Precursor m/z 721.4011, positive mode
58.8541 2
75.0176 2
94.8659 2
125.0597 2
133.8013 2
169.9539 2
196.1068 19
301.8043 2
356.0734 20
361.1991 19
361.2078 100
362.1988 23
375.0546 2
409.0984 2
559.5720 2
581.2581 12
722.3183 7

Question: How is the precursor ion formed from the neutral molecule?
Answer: [2M+H]+
Question: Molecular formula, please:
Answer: C19H25FN4O2
Question: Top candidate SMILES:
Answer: C1C(NC(=O)N2CCC(N3CCNC3=O)CC2)CC1c1ccccc1F
Question: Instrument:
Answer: Bruker timsTOF Pro 2
Question: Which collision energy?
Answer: stepped 20/40/60 eV
Question: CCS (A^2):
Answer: 255.4
